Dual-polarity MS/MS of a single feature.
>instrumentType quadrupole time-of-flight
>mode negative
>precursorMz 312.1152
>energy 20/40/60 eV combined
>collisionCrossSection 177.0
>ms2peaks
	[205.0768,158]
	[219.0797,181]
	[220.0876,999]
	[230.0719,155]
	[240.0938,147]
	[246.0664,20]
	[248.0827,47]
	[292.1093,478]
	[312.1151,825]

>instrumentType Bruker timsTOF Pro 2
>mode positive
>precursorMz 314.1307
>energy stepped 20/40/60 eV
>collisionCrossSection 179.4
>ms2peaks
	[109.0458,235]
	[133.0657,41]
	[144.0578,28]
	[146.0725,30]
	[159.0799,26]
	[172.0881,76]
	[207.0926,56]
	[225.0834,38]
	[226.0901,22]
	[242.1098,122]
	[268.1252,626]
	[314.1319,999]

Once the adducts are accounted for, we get 313.1225 from 312.1152 as [M-H]-; 313.1234 from 314.1307 as [M+H]+.
Question: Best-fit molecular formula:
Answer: C17H16FN3O2
Question: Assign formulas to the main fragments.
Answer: from the [M+H]+ precursor, 268.1252 C16H15FN3+, 242.1098 C14H13FN3+, 225.0834 C14H10FN2+, 109.0458 C7H6F+
Question: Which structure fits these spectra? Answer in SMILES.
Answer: CC(O)C(=O)Nc1ccc2[nH]c(Cc3ccccc3F)nc2c1
